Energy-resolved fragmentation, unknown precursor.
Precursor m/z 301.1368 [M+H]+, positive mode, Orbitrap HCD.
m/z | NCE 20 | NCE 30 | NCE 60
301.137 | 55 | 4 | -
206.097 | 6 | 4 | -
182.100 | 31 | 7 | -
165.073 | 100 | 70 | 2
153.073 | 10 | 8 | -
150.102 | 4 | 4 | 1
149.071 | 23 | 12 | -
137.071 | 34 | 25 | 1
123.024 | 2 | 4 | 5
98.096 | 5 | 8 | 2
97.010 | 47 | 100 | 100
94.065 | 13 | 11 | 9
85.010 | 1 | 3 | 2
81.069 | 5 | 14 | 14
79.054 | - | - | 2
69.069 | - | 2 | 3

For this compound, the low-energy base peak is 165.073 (C10H13S+) and the high-energy base peak is 97.010 (C5H5S+).
1. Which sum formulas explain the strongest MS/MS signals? 182.100 C10H16NS+, 165.073 C10H13S+, 153.073 C9H13S+, 149.071 C8H9N2O+, 137.071 C7H9N2O+, 97.010 C5H5S+, 94.065 C6H8N+, 81.069 C6H9+
2. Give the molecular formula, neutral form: C17H20N2OS
3. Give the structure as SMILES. O=C(NCC1(c2cccs2)CCCC1)Nc1ccccc1
